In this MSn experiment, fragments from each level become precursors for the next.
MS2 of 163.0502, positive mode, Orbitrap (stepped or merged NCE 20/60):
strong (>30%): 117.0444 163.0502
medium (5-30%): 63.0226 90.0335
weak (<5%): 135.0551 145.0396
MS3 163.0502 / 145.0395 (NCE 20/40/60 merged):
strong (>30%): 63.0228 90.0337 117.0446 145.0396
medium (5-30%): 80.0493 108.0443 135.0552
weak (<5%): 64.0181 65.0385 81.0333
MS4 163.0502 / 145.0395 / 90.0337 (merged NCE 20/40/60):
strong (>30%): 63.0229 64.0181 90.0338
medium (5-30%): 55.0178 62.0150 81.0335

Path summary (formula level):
C8H7N2O2+, minus H2O gives C8H5N2O+, minus C2HNO gives C6H4N+
Q: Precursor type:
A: [M+H]+
Q: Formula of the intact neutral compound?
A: C8H6N2O2
Q: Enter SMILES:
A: O=C(O)c1c[nH]c2cccnc12
